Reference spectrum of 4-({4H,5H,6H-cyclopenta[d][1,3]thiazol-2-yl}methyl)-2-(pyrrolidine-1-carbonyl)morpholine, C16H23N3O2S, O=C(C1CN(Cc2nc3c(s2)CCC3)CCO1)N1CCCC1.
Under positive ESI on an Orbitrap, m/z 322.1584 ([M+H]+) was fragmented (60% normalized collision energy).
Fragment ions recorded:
HIGH (30-100%): 138.0376 [C7H8NS+]
MID (5-30%): 97.0108 126.0916 [C7H12NO+] 86.0602 [C4H8NO+] 84.0808 [C5H10N+] 100.0759 [C5H10NO+] 72.0808 [C4H10N+] 185.1294 [C9H17N2O2+] 197.1293 [C10H17N2O2+]
LOW (0-5%): 70.0651 [C4H8N+] 111.0266
